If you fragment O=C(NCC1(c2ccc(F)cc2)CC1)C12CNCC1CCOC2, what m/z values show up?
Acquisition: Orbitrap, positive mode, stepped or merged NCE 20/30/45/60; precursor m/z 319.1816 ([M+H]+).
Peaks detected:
319.1813 / 100; 126.0912 / 34; 97.0646 / 31; 82.0649 / 26; 154.0861 / 24
121.0447 / 21; 149.0761 / 19; 109.0447 / 16
